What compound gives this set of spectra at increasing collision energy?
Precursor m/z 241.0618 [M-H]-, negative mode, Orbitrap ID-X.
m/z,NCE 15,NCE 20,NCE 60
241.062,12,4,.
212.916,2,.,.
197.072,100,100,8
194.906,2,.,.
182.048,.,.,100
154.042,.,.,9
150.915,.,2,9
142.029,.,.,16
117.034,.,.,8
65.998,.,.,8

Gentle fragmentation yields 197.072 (C12H9N2O-) as the main ion, while stronger fragmentation makes 182.048 (C11H6N2O-) the main ion.
Which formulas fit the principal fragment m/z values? 197.072 C12H9N2O-; 182.048 C11H6N2O-
Anyone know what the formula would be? C13H10N2O3
Inferred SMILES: c1ccc2c(-c3nn(C)cc3C(=O)O)coc2c1
